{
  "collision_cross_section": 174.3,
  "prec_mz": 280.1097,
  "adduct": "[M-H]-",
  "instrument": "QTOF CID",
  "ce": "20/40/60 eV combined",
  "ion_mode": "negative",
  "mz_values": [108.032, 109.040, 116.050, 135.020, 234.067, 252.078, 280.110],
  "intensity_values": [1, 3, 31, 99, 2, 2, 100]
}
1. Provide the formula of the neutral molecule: C16H15N3O2
2. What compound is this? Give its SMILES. CCn1c(C(=O)Nc2cnccc2O)cc2ccccc21
